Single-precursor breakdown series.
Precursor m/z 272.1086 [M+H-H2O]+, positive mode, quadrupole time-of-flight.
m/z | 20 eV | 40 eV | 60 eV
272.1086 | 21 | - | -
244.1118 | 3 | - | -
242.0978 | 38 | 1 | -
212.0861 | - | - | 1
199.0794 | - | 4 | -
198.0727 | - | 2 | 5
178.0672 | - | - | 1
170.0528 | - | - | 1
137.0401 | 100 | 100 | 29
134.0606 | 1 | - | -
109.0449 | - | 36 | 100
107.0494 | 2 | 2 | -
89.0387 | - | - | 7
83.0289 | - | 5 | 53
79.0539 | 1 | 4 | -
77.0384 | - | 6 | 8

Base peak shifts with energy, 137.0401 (C8H6FO+) first, then 109.0449 (C7H6F+) at the top of the ramp.
Question: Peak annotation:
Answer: 242.0978 C15H13FNO+, 137.0401 C8H6FO+, 109.0449 C7H6F+
Question: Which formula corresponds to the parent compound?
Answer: C16H16FNO3
Question: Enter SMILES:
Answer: COc1ccc(NC(=O)c2cccc(C)c2F)cc1CO
Question: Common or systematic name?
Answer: 2-fluoro-N-[3-(hydroxymethyl)-4-methoxyphenyl]-3-methylbenzamide
